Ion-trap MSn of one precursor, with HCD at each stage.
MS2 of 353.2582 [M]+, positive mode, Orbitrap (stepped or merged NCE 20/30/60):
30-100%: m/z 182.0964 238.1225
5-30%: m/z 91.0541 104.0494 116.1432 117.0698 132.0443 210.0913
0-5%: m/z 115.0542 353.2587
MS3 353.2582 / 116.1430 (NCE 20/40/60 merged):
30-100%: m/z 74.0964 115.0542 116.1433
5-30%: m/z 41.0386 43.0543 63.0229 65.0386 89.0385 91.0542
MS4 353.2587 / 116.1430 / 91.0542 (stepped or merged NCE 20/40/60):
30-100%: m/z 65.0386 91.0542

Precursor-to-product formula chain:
C23H33N2O+, minus C16H15NO gives C7H18N+, minus H11N gives C7H7+
FORMULA: C23H33N2O+
CLASS: Benzenoids > Benzene and substituted derivatives > Diphenylmethanes
NAME: isopropamide
SMILES: c1ccccc1C(CC[N+](C)(C(C)C)C(C)C)(C(N)=O)c1ccccc1
